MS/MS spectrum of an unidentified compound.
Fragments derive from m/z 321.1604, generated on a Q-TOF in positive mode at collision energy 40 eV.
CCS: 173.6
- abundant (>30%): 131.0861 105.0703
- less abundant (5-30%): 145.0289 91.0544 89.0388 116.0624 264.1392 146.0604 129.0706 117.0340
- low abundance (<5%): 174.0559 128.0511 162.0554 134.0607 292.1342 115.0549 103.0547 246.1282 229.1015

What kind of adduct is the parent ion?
[M+H]+
What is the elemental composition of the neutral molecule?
C20H20N2O2
Structure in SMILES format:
c12ccccc1CN(C(=O)C1CNC(=O)c3ccccc31)CCC2
